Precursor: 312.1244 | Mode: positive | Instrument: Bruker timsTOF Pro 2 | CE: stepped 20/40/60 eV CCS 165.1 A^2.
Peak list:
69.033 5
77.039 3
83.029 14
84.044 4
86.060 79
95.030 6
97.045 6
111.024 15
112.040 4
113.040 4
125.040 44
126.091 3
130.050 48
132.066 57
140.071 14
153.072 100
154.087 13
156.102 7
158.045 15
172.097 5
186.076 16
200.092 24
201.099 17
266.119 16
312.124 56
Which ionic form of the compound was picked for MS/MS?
[M+H]+
Neutral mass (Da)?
311.1169
Peak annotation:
153.072 C9H10FO+; 132.066 C5H10NO3+; 130.050 C5H8NO3+; 125.040 C7H6FO+; 86.060 C4H8NO+
What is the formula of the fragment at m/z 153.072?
C9H10FO+
What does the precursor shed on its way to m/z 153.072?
C6H9NO4
Formula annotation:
C15H18FNO5
Note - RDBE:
7
Annotation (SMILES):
CCC(Oc1ccccc1F)C(=O)N1CCOC(C(=O)O)C1
